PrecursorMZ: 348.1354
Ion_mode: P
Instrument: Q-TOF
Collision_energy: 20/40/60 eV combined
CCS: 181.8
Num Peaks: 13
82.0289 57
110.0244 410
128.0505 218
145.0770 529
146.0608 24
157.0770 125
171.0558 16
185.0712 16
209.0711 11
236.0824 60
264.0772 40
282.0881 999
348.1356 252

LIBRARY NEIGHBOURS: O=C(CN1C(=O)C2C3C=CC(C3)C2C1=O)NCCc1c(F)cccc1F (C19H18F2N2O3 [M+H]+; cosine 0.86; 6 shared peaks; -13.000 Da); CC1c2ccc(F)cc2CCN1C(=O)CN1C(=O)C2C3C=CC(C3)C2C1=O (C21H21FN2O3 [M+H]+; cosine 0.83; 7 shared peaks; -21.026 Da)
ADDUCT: [M+H]+
CANDIDATE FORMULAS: C20H17N3O3 (+3.3 ppm), C10H15F6N7 (-3.4 ppm), C9H19F2N5O7 (+8.3 ppm); 75 CHNOPSFCl formulas within 10 ppm
FORMULA: C20H17N3O3
FRAGMENTS: 282.0881 C15H12N3O3+, 264.0772 C15H10N3O2+, 236.0824 C14H10N3O+, 157.0770 C10H9N2+, 145.0770 C9H9N2+, 128.0505 C9H6N+, 110.0244 C5H4NO2+, 82.0289 C4H4NO+
SMILES: O=C(CN1C(=O)C2C3C=CC(C3)C2C1=O)Nc1ccc2ccccc2n1
NAME: 2-{3,5-dioxo-4-azatricyclo[5.2.1.0,2,6]dec-8-en-4-yl}-N-(quinolin-2-yl)acetamide
